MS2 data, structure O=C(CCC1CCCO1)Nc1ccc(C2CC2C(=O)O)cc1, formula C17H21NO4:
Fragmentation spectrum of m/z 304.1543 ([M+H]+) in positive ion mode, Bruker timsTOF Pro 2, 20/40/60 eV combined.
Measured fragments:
mz: [77.039, 79.055, 81.034, 81.070, 85.029, 91.056, 103.054, 106.066, 109.065, 115.055, 127.076, 130.066, 132.082, 134.061, 160.076, 176.071, 178.086, 304.155]
intensity: [4, 11, 4, 17, 28, 3, 3, 3, 6, 4, 100, 5, 4, 8, 4, 8, 5, 3]
label: ["C6H5+", "C6H7+", "C5H5O+", "C6H9+", "C4H5O2+", "C7H7+", "C8H7+", "C7H8N+", "C7H9O+", "C9H7+", "C7H11O2+", "C9H8N+", "C9H10N+", "C8H8NO+", "C10H10NO+", "C10H10NO2+", "C10H12NO2+", "C17H22NO4+"]
Ion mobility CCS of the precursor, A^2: 181.2
